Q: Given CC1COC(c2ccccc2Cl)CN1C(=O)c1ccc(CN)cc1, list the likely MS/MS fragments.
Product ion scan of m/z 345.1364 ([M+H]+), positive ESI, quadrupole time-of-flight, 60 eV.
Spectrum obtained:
[191.0862, 10]; [165.0713, 2]; [134.0610, 39] <C8H8NO+>; [116.0503, 17] <C8H6N+>; [106.0661, 29] <C7H8N+>; [105.0345, 63] <C7H5O+>; [91.0553, 6] <C7H7+>; [89.0396, 100] <C7H5+>; [79.0554, 13] <C6H7+>; [77.0400, 20] <C6H5+>
